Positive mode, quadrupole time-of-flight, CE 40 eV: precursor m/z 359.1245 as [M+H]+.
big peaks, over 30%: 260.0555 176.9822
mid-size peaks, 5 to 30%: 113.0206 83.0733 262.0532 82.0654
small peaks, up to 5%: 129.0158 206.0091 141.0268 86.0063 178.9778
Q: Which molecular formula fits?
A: C16H20F2N2O3S
Q: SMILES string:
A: O=C(C1CCCCN1S(=O)(=O)c1cc(F)ccc1F)N1CCCC1
